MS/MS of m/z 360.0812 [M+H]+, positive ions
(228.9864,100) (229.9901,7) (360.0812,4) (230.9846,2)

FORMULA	C15H22BrNO4
SMILES	COc1cc(Br)c(CNCC2(O)CCOCC2)cc1OC
INSTRUMENT	Bruker timsTOF Pro 2
COLLISION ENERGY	20 eV
CCS	178.6
